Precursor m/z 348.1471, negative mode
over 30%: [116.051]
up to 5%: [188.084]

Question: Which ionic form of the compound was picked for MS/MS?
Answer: [M-H]-
Question: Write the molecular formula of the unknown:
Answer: C19H19N5O2
Question: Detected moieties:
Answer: amide, benzene ring, pyridine, pyrazole
Question: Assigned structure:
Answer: Cc1cc(C(=O)Nc2cccc(C(=O)N(C)C)n2)nn1-c1ccccc1
Question: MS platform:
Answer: Bruker timsTOF Pro 2
Question: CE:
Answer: 40 eV
Question: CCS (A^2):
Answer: 189.8
